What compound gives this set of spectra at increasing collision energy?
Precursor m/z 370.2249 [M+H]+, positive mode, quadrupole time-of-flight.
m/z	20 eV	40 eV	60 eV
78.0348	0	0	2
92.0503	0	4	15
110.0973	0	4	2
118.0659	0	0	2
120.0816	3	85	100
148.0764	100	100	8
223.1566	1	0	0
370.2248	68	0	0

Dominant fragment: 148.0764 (C9H10NO+) at low energy, 120.0816 (C8H10N+) at high energy.
Which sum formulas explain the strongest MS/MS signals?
148.0764 C9H10NO+; 120.0816 C8H10N+; 92.0503 C6H6N+
Composition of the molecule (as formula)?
C20H27N5O2
Identity:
3-{3-cyclopropyl-1-[4-(pyridin-2-yl)butanoyl]pyrrolidin-2-yl}-4-ethyl-4,5-dihydro-1H-1,2,4-triazol-5-one
Inferred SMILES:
CCn1c(C2C(C3CC3)CCN2C(=O)CCCc2ccccn2)n[nH]c1=O
